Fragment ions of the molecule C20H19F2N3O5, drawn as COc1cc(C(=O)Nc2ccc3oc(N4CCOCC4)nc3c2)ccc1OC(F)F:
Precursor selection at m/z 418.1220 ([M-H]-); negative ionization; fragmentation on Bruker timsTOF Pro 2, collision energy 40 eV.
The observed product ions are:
138.012 20
153.036 8 C8H6FO2-
158.019 85
173.042 31 C8H7F2O2-
175.015 21
200.046 10 C10H6N3O2-
333.069 18 C16H11F2N2O4-
347.073 10
352.094 24 C18H14N3O5-
353.101 15 C18H15N3O5-
360.080 26 C17H12F2N3O4-
373.088 15
402.090 10 C19H14F2N3O5-
403.098 12 C19H15F2N3O5-
418.122 100 C20H18F2N3O5-
CCS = 209.5
